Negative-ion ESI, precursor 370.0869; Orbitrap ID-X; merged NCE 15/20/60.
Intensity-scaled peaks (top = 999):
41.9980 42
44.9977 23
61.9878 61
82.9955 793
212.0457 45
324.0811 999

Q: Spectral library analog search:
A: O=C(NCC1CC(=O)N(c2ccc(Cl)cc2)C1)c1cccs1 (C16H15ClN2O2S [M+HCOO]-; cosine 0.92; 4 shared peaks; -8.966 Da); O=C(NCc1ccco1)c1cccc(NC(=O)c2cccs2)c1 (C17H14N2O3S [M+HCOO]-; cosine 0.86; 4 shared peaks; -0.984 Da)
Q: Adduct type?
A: [M+HCOO]-
Q: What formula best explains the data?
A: C17H15N3O2S
Q: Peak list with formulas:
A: 324.0811 C17H14N3O2S-, 212.0457 C11H6N3O2-, 82.9955 C4H3S-, 41.9980 CNO-
Q: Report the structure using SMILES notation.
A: CCOc1ccc(-c2cccc(NC(=O)c3cccs3)c2)nn1
